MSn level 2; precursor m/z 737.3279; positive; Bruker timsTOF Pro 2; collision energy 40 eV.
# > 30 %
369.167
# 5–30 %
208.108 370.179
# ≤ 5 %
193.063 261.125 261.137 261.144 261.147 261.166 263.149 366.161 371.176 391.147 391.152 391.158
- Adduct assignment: [2M+H]+
- What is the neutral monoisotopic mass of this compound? 368.1597
- Identify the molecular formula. C18H20N6O3
- Assign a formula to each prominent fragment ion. 369.167 C18H21N6O3+; 208.108 C10H14N3O2+
- Groups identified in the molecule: amide; pyridine; pyrrolidine; imidazole; pyrimidine
- Elucidated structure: Cn1c(N2CCC(NC(=O)c3ncc4ccccn34)C2)cc(=O)n(C)c1=O
